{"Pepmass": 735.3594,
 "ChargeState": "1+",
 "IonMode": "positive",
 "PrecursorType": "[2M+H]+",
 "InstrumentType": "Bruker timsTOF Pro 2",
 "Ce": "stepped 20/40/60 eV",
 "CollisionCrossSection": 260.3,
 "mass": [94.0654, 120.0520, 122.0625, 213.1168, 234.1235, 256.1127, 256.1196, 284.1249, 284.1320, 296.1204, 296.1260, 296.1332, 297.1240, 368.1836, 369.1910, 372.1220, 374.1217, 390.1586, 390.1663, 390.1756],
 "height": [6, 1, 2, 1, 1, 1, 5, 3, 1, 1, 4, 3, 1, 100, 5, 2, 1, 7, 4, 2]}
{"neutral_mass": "367.1757", "formula": "C18H21N7O2", "fragments": "368.1836 C18H22N7O2+, 296.1260 C14H14N7O+, 256.1196 C13H14N5O+", "groups": "pyrimidine", "smiles": "Cc1ccnc(-c2noc(C3CCc4nnn(C5CCOCC5)c4C3)n2)n1"}
